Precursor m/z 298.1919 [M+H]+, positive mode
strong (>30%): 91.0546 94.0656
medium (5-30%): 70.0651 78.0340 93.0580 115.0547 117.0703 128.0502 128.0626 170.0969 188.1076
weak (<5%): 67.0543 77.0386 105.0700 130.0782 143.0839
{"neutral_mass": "297.1841", "formula": "C18H23N3O", "smiles": "Cn1ccc(CNC(=O)N2CCCC2Cc2ccccc2)c1", "name": "2-benzyl-N-[(1-methyl-1H-pyrrol-3-yl)methyl]pyrrolidine-1-carboxamide", "instrument": "Bruker timsTOF Pro 2", "collision_energy": "60 eV", "ccs": "168.7"}
